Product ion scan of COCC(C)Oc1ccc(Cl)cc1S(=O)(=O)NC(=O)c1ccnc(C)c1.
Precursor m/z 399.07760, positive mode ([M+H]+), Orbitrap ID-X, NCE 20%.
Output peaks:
over 30%	73.06457 [C4H9O+],119.06015 [C7H7N2+],137.07071 [C7H9N2O+],217.02769,327.01996 [C13H12ClN2O4S+],399.07715 [C17H20ClN2O5S+]
5 to 30%	120.04411 [C7H6NO+],263.01385 [C10H12ClO4S+]
up to 5%	45.03341 [C2H5O+],138.05473,174.96117 [C6H4ClO2S+]
